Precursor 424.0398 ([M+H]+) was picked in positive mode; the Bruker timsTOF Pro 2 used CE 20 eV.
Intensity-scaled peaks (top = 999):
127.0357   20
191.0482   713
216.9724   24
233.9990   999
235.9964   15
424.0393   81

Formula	C17H14ClF4NO3S
Smiles	CC(NC(=O)c1cc(S(C)(=O)=O)ccc1Cl)(c1ccc(F)cc1)C(F)(F)F
